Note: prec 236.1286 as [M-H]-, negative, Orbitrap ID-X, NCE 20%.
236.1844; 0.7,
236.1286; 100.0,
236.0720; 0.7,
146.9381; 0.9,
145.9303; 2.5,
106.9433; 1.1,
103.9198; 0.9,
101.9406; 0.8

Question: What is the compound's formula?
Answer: C13H19NO3
